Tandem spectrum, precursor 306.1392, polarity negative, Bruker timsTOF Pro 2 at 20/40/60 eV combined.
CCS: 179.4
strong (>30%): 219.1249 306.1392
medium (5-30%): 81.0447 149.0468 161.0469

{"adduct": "[M-H]-", "formula": "C14H21N5OS", "rdbe": "7", "smiles": "CCc1nnc(NC(=O)c2cc(C)n(C(CC)CC)n2)s1"}
